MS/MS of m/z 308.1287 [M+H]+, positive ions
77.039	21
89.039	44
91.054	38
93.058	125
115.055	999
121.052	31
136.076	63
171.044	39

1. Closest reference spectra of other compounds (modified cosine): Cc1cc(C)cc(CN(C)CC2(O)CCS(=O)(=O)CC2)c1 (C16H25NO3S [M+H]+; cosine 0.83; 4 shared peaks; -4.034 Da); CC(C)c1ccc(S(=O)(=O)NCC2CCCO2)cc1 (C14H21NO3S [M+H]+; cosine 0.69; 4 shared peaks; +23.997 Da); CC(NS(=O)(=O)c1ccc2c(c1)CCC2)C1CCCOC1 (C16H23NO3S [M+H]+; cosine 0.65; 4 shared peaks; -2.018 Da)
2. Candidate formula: C19H17NO3
3. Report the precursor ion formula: C19H18NO3+
4. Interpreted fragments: 171.044 C11H7O2+; 136.076 C8H10NO+; 121.052 C7H7NO+; 115.055 C9H7+; 93.058 C6H7N+; 91.054 C7H7+; 89.039 C7H5+
5. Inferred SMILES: COc1ccc(NC(=O)c2ccc(-c3ccccc3)o2)c(C)c1
6. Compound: N-(4-methoxy-2-methylphenyl)-5-phenylfuran-2-carboxamide
7. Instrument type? Bruker timsTOF Pro 2
8. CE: 60 eV
9. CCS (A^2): 176.8
